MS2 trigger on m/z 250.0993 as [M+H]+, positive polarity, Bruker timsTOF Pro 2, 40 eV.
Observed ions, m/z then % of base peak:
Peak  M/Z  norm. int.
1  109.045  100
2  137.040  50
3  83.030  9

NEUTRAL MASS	249.0914
PRECURSOR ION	C12H13FN3O2+
FRAGMENTS	137.040 C8H6FO+; 109.045 C7H6F+
DIAGNOSTIC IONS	109.045 = fluorobenzyl
FORMULA	C12H12FN3O2
RDBE	8
GROUPS	amide, benzene ring, aryl fluoride
SMILES	Cc1nc(CNC(=O)c2cc(F)ccc2C)no1
